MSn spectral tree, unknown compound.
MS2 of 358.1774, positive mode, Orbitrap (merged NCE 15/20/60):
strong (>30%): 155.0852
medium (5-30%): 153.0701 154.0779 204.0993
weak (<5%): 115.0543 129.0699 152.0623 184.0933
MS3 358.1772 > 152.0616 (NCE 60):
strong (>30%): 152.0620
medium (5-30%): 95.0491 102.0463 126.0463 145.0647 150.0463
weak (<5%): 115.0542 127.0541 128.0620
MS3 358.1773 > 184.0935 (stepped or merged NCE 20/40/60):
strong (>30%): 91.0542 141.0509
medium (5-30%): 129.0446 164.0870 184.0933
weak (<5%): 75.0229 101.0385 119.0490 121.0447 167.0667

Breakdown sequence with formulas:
C22H23F3N+ -(C10H15F3N)-> C12H8+
C22H23F3N+ -(C12H11F)-> C10H12F2N+
1. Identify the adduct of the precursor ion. [M+H]+
2. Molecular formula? C22H22F3N
3. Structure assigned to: Cinacalcet
4. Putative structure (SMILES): CC(NCCCc1cccc(C(F)(F)F)c1)c1cccc2ccccc12
